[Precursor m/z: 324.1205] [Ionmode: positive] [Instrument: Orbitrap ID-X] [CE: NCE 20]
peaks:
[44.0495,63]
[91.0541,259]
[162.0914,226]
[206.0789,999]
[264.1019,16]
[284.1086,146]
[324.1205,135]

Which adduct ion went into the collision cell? [M+H]+. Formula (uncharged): C17H16F3NO2. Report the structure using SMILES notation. O=C(Cc1ccccc1)NCCOc1cccc(C(F)(F)F)c1.
